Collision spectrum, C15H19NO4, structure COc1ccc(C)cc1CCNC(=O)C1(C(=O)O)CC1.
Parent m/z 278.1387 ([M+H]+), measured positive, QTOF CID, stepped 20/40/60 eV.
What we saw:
30-100%	149.096 [C10H13O+]; 91.054 [C7H7+]
5-30%	260.129 [C15H18NO3+]; 119.086 [C9H11+]; 192.102 [C11H14NO2+]; 134.073 [C9H10O+]; 117.070 [C9H9+]; 242.118 [C15H16NO2+]; 278.139 [C15H20NO4+]; 115.055 [C9H7+]; 103.054 [C8H7+]; 77.039 [C6H5+]; 104.062 [C8H8+]
0-5%	113.024 [C5H5O3+]; 95.013 [C5H3O2+]; 93.070 [C7H9+]
Collision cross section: 163.0
